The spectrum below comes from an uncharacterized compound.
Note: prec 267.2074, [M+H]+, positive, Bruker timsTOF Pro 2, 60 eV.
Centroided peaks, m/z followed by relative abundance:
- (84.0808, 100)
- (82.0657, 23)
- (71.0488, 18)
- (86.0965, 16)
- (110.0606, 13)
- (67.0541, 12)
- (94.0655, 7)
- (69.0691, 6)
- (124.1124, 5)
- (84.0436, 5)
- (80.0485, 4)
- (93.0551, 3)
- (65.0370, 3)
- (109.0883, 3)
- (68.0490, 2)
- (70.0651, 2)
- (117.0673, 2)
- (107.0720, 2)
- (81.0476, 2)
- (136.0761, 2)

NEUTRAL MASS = 266.1994
PRECURSOR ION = C15H27N2O2+
FRAGMENTS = 84.0808 C5H10N+; 82.0657 C5H8N+; 71.0488 C4H7O+
DIAGNOSTIC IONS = 84.0808 = tetrahydropyridinium (piperidine type)
FORMULA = C15H26N2O2
RDBE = 4
GROUPS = amide, alcohol, tertiary amine, piperidine, pyrrolidine
SMILES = CC1CCCN1C1CCN(C(=O)C2(O)CCC2)CC1
